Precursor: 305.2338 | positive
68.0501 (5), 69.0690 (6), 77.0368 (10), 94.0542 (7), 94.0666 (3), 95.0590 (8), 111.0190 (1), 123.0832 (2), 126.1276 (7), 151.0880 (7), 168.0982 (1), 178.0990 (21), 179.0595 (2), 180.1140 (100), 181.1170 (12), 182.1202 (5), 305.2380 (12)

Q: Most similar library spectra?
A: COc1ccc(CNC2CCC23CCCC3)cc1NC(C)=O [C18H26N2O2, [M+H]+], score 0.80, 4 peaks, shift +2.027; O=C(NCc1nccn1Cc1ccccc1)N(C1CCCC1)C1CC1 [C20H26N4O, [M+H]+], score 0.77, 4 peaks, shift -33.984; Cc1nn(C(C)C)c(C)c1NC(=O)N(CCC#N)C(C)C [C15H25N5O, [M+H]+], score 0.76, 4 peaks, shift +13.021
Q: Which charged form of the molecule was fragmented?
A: [M+H]+
Q: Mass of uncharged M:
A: 304.2263
Q: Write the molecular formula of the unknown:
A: C17H28N4O
Q: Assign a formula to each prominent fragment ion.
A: 180.1140 C9H14N3O+, 178.0990 C9H12N3O+, 126.1276 C8H16N+, 94.0542 C5H6N2+, 69.0690 C5H9+, 68.0501 C4H6N+
Q: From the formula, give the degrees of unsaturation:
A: 6
Q: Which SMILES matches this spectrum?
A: c1nc(N2CCOCC2)ncc1CNC1CCCCCCC1
Q: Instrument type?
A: Bruker timsTOF Pro 2
Q: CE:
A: 20/40/60 eV combined
Q: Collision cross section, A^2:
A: 248.4
